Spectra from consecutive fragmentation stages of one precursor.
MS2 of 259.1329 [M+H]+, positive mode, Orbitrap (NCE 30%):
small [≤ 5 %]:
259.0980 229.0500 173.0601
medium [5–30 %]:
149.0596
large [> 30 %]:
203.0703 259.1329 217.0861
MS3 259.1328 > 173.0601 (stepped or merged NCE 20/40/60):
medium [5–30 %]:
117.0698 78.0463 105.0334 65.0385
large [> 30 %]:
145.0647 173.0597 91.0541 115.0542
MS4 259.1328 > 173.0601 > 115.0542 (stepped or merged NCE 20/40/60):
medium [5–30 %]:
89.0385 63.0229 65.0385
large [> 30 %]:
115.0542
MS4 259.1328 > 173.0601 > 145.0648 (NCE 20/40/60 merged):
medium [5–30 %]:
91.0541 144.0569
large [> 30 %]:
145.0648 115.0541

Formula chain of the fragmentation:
C16H19O3+ -(C5H10O)-> C11H9O2+ -(C2H2O2)-> C9H7+
C16H19O3+ -(C5H10O)-> C11H9O2+ -(CO)-> C10H9O+
{"formula": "C16H18O3", "name": "2-Methoxy-5-methyl-3-(2-methylbut-3-en-2-yl)chromen-4-one", "smiles": "C=CC(C)(C)c1c(OC)oc2cccc(C)c2c1=O"}
